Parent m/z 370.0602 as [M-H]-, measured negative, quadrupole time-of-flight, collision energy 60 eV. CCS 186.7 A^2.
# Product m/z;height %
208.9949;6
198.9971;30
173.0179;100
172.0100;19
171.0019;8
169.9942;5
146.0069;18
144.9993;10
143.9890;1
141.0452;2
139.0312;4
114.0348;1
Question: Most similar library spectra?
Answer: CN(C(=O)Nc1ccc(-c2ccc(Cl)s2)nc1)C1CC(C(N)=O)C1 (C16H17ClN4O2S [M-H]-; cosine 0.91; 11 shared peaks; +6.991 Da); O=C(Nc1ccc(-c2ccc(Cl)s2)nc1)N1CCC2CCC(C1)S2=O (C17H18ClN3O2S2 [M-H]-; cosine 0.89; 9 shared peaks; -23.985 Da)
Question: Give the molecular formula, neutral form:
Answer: C16H16ClF2N3OS
Question: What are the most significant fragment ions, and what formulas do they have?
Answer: 208.9949 C9H6ClN2S-, 198.9971 C10H3N2OS-, 173.0179 C9H5N2S-
Question: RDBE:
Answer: 9
Question: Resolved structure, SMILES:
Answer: N1(C(=O)Nc2ccc(-c3ccc(Cl)s3)nc2)CCCC(F)(F)CC1
